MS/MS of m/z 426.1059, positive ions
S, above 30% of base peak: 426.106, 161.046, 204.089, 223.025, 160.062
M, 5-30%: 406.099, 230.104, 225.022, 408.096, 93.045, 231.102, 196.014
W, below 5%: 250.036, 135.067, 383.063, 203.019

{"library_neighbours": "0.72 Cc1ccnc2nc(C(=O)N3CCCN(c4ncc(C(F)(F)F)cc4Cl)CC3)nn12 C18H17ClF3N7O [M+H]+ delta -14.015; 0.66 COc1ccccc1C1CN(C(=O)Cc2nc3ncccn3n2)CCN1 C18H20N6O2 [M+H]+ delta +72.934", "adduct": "[M+H]+", "neutral_mass": "425.0979", "formula": "C17H15ClF3N7O", "fragments": "406.099 C17H15ClF2N7O+, 250.036 C9H8ClF3N3+, 230.104 C11H12N5O+, 223.025 C8H7ClF3N2+, 204.089 C9H10N5O+, 161.046 C7H5N4O+, 135.067 C6H7N4+, 93.045 C5H5N2+", "smiles": "Cc1ccnc2nc(C(=O)N3CCN(c4ncc(C(F)(F)F)cc4Cl)CC3)nn12", "instrument": "Bruker timsTOF Pro 2", "collision_energy": "20/40/60 eV combined", "ccs": "193.5"}
